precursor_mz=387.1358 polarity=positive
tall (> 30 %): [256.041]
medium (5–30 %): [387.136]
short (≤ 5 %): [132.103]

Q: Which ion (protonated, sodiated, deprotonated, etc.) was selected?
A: [M+H]+
Q: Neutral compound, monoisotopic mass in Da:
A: 386.1276
Q: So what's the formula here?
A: C18H21F3N2O2S
Q: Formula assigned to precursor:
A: C18H22F3N2O2S+
Q: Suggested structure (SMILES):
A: COC1CC(CO)N(Cc2sc(-c3ccc(C(F)(F)F)cc3)nc2C)C1
Q: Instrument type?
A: Bruker timsTOF Pro 2
Q: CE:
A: 20 eV
Q: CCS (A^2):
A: 192.9
